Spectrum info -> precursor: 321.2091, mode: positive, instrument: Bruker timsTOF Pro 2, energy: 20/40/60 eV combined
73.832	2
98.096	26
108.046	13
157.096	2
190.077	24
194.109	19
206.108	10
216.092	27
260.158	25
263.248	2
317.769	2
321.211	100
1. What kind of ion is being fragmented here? [M+H]+
2. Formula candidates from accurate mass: C14H26F2N4O2 (-1.7 ppm), C17H25FN4O (+1.8 ppm), C14H29FN4OS (-8.7 ppm); 16 CHNOPSFCl formulas within 10 ppm
3. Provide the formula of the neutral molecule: C17H25FN4O
4. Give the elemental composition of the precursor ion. C17H26FN4O+
5. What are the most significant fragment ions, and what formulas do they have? 260.158 C15H19FN3+; 216.092 C12H11FN3+; 98.096 C6H12N+
6. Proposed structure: CC1CN(c2nc3ccc(F)cc3n2C)CCN1CC(C)(C)O
